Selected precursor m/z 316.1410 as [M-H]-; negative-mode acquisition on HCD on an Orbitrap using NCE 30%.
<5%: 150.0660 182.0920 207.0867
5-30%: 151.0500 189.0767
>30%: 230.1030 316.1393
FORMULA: C15H19N5O3
FRAGMENTS: 230.1030 C11H12N5O-, 189.0767 C9H9N4O-, 150.0660 C7H8N3O-
GROUPS: amide, pyrazole, pyrimidine
SMILES: CCOCC(=O)Nc1cc(C)nn1-c1nc(=O)c2c([nH]1)CCC2
